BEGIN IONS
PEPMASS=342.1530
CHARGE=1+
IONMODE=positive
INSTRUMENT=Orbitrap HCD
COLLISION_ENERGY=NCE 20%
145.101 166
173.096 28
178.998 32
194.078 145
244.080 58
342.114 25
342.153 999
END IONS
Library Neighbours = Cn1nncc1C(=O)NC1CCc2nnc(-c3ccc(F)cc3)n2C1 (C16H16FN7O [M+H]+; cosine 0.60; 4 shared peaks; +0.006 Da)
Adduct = [M+H]+
Formula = C15H18F3N5O
Fragments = 244.080 C9H9F3N5+
Smiles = Cc1c(N2CCC3(CCO3)CC2)nn2c(C(F)(F)F)nnc2c1C
